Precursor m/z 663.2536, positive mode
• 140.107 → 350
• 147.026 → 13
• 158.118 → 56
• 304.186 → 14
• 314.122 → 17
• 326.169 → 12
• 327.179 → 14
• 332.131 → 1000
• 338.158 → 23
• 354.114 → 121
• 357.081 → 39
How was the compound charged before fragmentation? [2M+H]+. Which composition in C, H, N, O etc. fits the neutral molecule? C18H21NO3S. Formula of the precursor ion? C36H43N2O6S2+. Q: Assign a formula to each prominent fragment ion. 332.131 C18H22NO3S+; 158.118 C8H16NO2+; 140.107 C8H14NO+. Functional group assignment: carboxylic acid, amide, benzene ring, piperidine, thiophene. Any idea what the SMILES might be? O=C(O)CCC1CCCCN1C(=O)Cc1csc2ccccc12. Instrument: Bruker timsTOF Pro 2. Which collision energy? 40 eV. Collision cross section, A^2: 238.7.
